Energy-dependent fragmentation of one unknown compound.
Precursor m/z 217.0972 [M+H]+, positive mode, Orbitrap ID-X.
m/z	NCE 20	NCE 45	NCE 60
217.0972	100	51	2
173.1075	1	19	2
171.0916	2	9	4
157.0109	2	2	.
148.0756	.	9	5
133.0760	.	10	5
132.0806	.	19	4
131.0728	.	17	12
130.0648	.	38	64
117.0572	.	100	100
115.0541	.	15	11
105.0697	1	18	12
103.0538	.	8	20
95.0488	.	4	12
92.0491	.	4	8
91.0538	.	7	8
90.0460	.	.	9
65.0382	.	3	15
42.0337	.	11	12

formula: C12H12N2O2
smiles: O=C(O)c1ccc(-n2nc(C)cc2C)cc1
